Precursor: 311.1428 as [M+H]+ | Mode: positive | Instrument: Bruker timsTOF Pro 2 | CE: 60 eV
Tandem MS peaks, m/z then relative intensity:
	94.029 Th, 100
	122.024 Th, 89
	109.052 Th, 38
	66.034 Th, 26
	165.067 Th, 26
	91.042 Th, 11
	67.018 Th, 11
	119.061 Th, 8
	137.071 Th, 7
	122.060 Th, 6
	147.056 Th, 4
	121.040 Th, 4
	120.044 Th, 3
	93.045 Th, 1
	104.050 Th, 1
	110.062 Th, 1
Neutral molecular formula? C15H22N2O3S
What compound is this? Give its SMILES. CS(=O)CCNC(=O)c1ccnc(OC2CCCCC2)c1
